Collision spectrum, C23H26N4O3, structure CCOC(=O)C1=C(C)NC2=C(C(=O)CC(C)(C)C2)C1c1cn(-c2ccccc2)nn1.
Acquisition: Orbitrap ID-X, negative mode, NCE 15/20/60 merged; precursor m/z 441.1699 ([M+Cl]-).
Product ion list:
116.050,"100" = C8H6N-
144.056,"41" = C8H6N3-
405.193,"38" = C23H25N4O3-
